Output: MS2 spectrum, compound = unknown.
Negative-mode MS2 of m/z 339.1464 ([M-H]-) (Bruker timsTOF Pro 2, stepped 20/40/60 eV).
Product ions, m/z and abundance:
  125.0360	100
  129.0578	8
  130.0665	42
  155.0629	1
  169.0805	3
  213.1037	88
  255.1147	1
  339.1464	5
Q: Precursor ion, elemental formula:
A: C18H19N4O3-
Q: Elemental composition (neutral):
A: C18H20N4O3
Q: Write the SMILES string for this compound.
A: C1(C)CN(C(=O)c2cc3ccc(C)cc3[nH]2)CC(c2nc(C)no2)O1
Q: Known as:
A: 6-methyl-2-[(2R,6R)-2-methyl-6-(3-methyl-1,2,4-oxadiazol-5-yl)morpholine-4-carbonyl]-1H-indole
